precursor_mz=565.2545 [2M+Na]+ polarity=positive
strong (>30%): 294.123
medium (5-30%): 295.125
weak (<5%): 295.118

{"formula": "C15H17N3O2", "instrument": "Bruker timsTOF Pro 2", "collision_energy": "60 eV", "ccs": "248.3"}
